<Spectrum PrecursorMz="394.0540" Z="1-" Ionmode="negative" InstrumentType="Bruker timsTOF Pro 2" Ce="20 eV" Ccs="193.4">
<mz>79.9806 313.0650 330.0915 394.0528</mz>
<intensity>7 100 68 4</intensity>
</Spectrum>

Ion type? [M-H]-
Which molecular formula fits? C16H17N3O5S2
Determine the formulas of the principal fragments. 313.0650 C16H13N2O3S-; 79.9806 H2NO2S-
Identify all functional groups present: lactam, aniline nitrogen, sulfonamide, benzene ring
Q: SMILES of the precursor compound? NS(=O)(=O)Cc1ccc(NS(=O)(=O)c2ccc3c(c2)CCC(=O)N3)cc1
